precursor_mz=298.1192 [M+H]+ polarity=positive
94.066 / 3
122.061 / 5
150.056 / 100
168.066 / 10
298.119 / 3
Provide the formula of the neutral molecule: C16H15N3O3
SMILES: COc1ccccc1-c1noc(-c2coc(C3CCC3)n2)n1
Which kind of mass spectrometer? Bruker timsTOF Pro 2
Collision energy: stepped 20/40/60 eV
CCS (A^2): 167.8
